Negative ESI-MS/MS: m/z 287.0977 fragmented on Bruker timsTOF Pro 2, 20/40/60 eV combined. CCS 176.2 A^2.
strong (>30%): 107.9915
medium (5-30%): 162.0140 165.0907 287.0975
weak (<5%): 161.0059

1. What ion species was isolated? [M-H]-
2. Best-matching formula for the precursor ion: C14H15N4OS-
3. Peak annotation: 165.0907 C8H11N3O-; 162.0140 C7H4N3S-; 107.9915 C5H2NS-
4. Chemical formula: C14H16N4OS
5. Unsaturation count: 9
6. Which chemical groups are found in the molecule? aniline nitrogen; nitrile; thiophene
7. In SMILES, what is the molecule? N#Cc1csc(CNc2nnc(C3CCCCC3)o2)c1
